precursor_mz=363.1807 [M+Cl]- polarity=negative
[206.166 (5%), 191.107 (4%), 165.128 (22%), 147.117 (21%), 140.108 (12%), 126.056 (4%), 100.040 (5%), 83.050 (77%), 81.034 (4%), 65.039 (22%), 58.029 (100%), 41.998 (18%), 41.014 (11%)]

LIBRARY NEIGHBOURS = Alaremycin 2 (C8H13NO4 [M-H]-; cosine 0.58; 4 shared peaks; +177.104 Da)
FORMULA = C15H28N4O4
PRECURSOR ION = C15H28ClN4O4-
FRAGMENTS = 165.128 C11H17O-; 140.108 C8H14NO-; 83.050 C5H7O-; 58.029 C2H4NO-; 41.998 CNO-
DIAGNOSTIC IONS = 41.998 = cyanate
NAME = Peramivir
SMILES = C1(N=C(N)N)CC(C(=O)O)C(O)C1C(NC(C)=O)C(CC)CC
INSTRUMENT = Orbitrap ID-X
COLLISION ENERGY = 60% (normalized)
